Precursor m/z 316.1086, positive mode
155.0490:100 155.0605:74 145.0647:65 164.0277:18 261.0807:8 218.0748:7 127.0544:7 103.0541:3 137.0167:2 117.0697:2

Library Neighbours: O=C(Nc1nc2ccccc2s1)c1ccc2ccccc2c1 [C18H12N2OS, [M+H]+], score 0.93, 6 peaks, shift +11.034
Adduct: [M+H]+
Candidate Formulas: C8H18FN5O5S (+0.2 ppm), C19H13N3O2 (+1.7 ppm), C17H18NO3P (-3.5 ppm); 28 CHNOPSFCl formulas within 5 ppm
Formula: C19H13N3O2
Groups: amide; benzene ring
Smiles: O=C(Nc1nnc(-c2ccccc2)o1)c1ccc2ccccc2c1
Instrument: Orbitrap ID-X
Collision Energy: NCE 60%
